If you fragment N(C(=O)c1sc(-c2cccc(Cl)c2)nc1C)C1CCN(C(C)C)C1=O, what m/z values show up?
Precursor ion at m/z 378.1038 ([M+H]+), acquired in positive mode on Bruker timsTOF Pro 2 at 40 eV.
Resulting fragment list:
#1 279.036 [35.5] <C13H12ClN2OS+>
#2 235.994 [100.0] <C11H7ClNOS+>
#3 210.014 [12.5] <C10H9ClNS+>
#4 207.999 [44.2] <C10H7ClNS+>
#5 166.972 [2.3]
#6 154.972 [5.2]
#7 138.011 [2.0]
#8 84.045 [2.9] <C4H6NO+>
#9 70.996 [2.6]
